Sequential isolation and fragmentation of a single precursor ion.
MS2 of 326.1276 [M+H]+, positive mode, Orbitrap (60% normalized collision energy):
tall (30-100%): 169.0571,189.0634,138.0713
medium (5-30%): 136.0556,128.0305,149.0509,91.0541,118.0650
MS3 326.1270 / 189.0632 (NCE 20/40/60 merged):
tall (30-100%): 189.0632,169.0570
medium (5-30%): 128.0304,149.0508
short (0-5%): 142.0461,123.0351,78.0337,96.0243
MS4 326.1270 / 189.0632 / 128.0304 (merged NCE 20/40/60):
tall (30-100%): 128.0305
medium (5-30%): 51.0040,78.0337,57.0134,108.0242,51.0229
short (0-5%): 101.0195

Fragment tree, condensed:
C16H16F4N3+, minus C8H8FN gives C8H8F3N2+, minus C2H4FN gives C6H4F2N+
formula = C16H15F4N3
name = 1-(4-fluorophenyl)-4-[3-(trifluoromethyl)pyridin-2-yl]piperazine
smiles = C1CN(c2ncccc2C(F)(F)F)CCN1c1ccc(F)cc1
